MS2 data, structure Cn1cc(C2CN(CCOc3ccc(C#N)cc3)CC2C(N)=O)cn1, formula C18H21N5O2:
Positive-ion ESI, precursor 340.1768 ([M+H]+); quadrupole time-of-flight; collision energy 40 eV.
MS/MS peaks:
95.061: 100 "C5H7N2+"; 121.076: 48 "C7H9N2+"; 123.083: 18 "C8H11O+"; 133.076: 15 "C8H9N2+"; 146.061: 15 "C9H8NO+"; 148.087: 14 "C8H10N3+"
149.072: 42 "C8H9N2O+"; 149.095: 18; 175.087: 30 "C10H11N2O+"; 269.140: 36 "C15H17N4O+"; 295.155: 26 "C17H19N4O+"
CCS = 191.5
